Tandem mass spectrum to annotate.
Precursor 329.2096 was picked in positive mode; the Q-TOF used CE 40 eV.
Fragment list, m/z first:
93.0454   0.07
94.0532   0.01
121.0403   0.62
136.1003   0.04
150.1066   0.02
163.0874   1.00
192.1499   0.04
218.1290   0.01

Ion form [M+H]+; neutral M computed as 329.2096 - 1.0073 = 328.2023.
10 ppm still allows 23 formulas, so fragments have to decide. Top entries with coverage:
C14H25FN6O2 +0.1 ppm, 99%
C15H29N4O2P -1.5 ppm, 98%
C11H26F2N6O3 -3.4 ppm, 97%
C17H24N6O +3.5 ppm, 99%
C14H28N6OS -6.7 ppm, 99%
Tied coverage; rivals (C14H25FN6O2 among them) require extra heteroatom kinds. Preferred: C17H24N6O, +3.5 ppm, RDBE 9.
Assign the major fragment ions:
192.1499 C11H18N3+, loss of C6H7N3O
163.0874 C9H11N2O+, loss of C8H14N4
136.1003 C8H12N2+, loss of C9H13N4O
121.0403 C6H5N2O+, loss of C11H20N4
93.0454 C5H5N2+, loss of C12H20N4O
Possible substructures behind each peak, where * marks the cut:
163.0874 *C(=O)c1ccc(NC(C)C)nc1
136.1003 *c1ccc(NC(C)C)nc1
121.0403 *Nc1ccc(C(*)=O)cn1
93.0454 *Nc1ccc(*)cn1
Spectrum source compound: CC(C)Nc1ccc(C(=O)N2CCC(Cn3ccnn3)CC2)cn1, C17H24N6O.
